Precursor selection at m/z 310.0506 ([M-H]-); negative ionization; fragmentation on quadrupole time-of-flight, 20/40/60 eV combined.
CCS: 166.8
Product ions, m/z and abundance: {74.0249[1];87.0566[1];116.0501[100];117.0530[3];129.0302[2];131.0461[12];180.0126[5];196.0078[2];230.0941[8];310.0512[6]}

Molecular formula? C12H13N3O5S. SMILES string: N#Cc1ccc(CS(=O)(=O)NCC(=O)NCC(=O)O)cc1.
